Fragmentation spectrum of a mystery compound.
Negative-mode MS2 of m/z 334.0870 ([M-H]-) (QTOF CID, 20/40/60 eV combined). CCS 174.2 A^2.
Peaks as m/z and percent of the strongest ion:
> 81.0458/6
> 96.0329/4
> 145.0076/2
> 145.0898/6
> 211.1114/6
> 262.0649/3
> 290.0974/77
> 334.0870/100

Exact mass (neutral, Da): 335.0940. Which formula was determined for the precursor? C15H16N3O4S-. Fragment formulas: 290.0974 C14H16N3O2S-, 262.0649 C12H12N3O2S-, 145.0898 C10H11N-, 81.0458 C4H5N2-. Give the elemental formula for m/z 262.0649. C12H12N3O2S-. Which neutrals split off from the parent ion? CO2 (carbon dioxide) to 290.0974. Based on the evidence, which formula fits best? C15H17N3O4S. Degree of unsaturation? 9. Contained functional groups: carboxylic acid; aniline nitrogen; sulfonamide; benzene ring; imidazole. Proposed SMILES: OC(=O)c1cc2c(cc1NS(=O)(=O)c1cn(C)cn1)CCCC2.
